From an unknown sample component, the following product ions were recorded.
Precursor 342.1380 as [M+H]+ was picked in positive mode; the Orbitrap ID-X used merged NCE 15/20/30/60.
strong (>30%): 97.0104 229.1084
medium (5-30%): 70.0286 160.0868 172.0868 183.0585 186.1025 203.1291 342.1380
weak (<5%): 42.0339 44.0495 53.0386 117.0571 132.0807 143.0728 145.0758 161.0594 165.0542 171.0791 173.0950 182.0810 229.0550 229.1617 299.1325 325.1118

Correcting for [M+H]+, the parent compound comes out at 342.1380 - 1.0073 = 341.1307 Da.
27 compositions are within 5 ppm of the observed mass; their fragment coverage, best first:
C17H19N5OS -0.9 ppm, 99%
C14H20FN5O2S -4.3 ppm, 99%
C9H21ClFN9S -1.7 ppm, 88%
C9H23N7O3S2 +1.0 ppm, 78%
Tied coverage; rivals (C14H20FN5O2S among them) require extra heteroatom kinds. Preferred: C17H19N5OS, -0.9 ppm, RDBE 11.
Formulas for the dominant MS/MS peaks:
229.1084 C12H13N4O+, loss of C5H7NS
203.1291 C11H15N4+, loss of C6H5NOS
186.1025 C11H12N3+, loss of C6H8N2OS
172.0868 C10H10N3+, loss of C7H10N2OS
160.0868 C9H10N3+, loss of C8H10N2OS
97.0104 C5H5S+, loss of C12H15N5O
70.0286 C3H4NO+, loss of C14H16N4S
The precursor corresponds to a C17H19N5OS species with structure Cc1cc(-c2cccnc2)nn1CCNC(=O)NCc1cccs1.
